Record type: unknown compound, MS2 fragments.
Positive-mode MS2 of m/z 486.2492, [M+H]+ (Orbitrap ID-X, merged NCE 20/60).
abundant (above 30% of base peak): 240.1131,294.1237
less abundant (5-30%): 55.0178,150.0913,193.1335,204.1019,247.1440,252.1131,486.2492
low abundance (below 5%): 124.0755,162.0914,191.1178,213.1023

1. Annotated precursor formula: C28H32N5O3+
2. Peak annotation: 294.1237 C17H16N3O2+, 252.1131 C15H14N3O+, 247.1440 C14H19N2O2+, 240.1131 C14H14N3O+, 204.1019 C12H14NO2+, 193.1335 C11H17N2O+, 150.0913 C9H12NO+, 55.0178 C3H3O+
3. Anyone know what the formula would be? C28H31N5O3
4. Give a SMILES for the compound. COc1cccc(N2CCN(C(=O)CCn3ccn4nc(-c5ccc(C)c(C)c5)cc4c3=O)CC2)c1
